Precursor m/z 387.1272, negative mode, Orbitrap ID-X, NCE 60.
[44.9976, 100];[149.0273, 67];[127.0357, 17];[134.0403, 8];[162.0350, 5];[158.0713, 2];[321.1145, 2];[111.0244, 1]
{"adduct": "[M+HCOO]-", "candidate_formulas": "C18H16F2N4O (-0.6 ppm), C15H29Cl2O2P (+2.3 ppm), C20H20ClFN2 (-2.7 ppm), C15H22F4O2S (+3.9 ppm); 35 CHNOPSFCl formulas within 5 ppm", "formula": "C18H16F2N4O", "precursor_ion": "C19H17F2N4O3-", "smiles": "Cn1cc(-c2cc(CNC(=O)Cc3ccc(F)cc3F)ccn2)cn1"}
